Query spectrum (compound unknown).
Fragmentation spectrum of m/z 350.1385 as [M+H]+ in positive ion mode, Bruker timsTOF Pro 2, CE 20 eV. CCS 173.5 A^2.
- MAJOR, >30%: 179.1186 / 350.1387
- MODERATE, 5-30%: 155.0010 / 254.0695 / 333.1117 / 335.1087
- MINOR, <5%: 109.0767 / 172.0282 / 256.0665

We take [M+H]+, so the intact neutral weighs 350.1385 - 1.0073 = 349.1312 Da.
Mass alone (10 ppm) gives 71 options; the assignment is C16H20ClN5O2, error +1.9 ppm, RDBE 9.
So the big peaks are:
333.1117 C16H18ClN4O2+, loss of ammonia (H3N)
254.0695 C11H13ClN3O2+, loss of C5H8N2
179.1186 C10H15N2O+, loss of C6H6ClN3O
155.0010 C6H4ClN2O+, loss of C10H17N3O
Substructures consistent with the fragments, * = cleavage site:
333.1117 *C(=O)c1cnc(NC2CCCOC2c2cnn(CC)c2)c(Cl)c1
254.0695 *C1OCCCC1Nc1ncc(C(N)=O)cc1Cl
179.1186 *C1CCCOC1c1cnn(CC)c1
155.0010 *c1ncc(C(N)=O)cc1Cl
These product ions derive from n1(CC)cc(C2OCCCC2Nc2ncc(C(N)=O)cc2Cl)cn1, molecular formula C16H20ClN5O2.
